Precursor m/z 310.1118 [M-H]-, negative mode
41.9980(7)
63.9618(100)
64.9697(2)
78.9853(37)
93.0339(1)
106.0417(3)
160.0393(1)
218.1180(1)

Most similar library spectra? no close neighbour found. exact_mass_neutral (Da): 311.1191. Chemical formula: C15H21NO4S. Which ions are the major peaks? 106.0417 C7H6O-; 78.9853 CH3O2S-; 63.9618 O2S-; 41.9980 CNO-. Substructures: amide, sulfone, benzene ring. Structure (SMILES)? CCCCOc1ccc(C(=O)NC2CCS(=O)(=O)C2)cc1. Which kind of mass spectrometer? Orbitrap ID-X. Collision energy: 60% (normalized).
